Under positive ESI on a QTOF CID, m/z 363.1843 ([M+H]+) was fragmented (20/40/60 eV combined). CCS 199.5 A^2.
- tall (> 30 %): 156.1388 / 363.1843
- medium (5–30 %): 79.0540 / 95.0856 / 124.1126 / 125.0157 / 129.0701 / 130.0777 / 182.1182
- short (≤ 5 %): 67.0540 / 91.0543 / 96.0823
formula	C20H27ClN2O2
smiles	COCC1(C2CCC2)CN(C(=O)NC2CC(c3cccc(Cl)c3)C2)C1
